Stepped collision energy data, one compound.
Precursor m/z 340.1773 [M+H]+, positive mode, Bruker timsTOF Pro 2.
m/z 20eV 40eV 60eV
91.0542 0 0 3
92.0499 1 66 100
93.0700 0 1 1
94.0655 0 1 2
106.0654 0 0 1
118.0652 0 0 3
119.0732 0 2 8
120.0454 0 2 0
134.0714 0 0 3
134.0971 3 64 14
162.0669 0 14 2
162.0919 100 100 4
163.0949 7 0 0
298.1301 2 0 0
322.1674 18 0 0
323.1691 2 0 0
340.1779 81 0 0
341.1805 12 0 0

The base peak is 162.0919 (C10H12NO+) when the collision energy is low and 92.0499 (C6H6N+) when it is high.
1. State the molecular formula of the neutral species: C18H21N5O2
2. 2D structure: c1(-c2nnc(CCNC(=O)c3cccc(NC(C)C)c3)[nH]2)ccco1
3. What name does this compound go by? N-{2-[5-(furan-2-yl)-4H-1,2,4-triazol-3-yl]ethyl}-3-[(propan-2-yl)amino]benzamide
